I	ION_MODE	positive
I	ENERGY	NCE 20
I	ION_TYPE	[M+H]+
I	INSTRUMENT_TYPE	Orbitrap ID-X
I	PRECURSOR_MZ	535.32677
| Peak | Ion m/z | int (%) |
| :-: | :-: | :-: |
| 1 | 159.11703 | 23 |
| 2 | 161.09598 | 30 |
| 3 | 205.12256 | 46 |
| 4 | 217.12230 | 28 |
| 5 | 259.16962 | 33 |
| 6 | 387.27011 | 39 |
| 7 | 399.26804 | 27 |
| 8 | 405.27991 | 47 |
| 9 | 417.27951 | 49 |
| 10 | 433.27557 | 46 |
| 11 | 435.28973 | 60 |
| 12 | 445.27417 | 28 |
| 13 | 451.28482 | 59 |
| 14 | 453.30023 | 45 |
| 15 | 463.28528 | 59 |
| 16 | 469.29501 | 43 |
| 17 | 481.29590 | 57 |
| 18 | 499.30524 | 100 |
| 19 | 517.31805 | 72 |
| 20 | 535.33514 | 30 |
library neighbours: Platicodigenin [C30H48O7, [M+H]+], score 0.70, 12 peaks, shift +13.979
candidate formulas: C30H46O8 (+0.4 ppm), C24H47FN6O2S2 (+1.7 ppm), C23H43FN6O7 (+3.3 ppm); 86 CHNOPSFCl formulas within 5 ppm
formula: C30H46O8
rdbe: 8
class: Sesterterpenoids
groups: carboxylic acid, alcohol
smiles: CC1(CO)CC(O)C2(C(=O)O)CCC34CC3(C=CC3C5(C)C(O)C(O)C(O)C(C)(CO)C5CCC34C)C2C1
